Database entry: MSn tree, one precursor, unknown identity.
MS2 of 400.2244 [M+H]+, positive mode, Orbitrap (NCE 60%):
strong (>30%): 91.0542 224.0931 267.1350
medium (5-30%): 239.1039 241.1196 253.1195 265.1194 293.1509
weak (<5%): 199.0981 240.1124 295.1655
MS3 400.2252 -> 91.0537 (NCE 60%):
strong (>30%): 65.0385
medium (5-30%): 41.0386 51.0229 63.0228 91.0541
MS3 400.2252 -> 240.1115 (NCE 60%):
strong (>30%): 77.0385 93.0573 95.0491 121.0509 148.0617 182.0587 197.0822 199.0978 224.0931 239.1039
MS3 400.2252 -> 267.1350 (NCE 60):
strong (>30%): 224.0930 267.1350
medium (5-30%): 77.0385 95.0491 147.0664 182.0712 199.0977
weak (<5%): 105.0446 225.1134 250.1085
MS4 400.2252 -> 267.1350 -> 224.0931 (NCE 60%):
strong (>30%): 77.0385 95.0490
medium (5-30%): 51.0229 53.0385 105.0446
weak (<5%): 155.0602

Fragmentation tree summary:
C23H26N7+ -(C16H19N7)-> C7H7+
C23H26N7+ -(C11H14N)-> C12H12N6+
C23H26N7+ -(C9H11N)-> C14H15N6+ -(C2H5N)-> C12H10N5+
1. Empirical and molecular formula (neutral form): C23H25N7
2. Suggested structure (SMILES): C1CN(Cc2ccccc2)CCN1c1nc(Nc2ccccc2)c2cnn(C)c2n1
